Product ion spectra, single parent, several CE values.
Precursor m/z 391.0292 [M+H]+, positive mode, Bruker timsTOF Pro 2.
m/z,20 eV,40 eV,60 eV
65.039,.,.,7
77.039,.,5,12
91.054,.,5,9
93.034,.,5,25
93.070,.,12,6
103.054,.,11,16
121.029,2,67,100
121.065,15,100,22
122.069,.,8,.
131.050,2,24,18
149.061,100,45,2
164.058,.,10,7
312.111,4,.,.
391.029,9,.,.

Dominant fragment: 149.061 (C9H9O2+) at low energy, 121.029 (C7H5O2+) at high energy.
- Molecular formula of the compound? C17H15BrN2O4
- SMILES: CCOc1ccccc1C(=O)Nc1cc2c(cc1Br)NC(=O)CO2
- Which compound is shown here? N-(6-bromo-3-oxo-3,4-dihydro-2H-1,4-benzoxazin-7-yl)-2-ethoxybenzamide
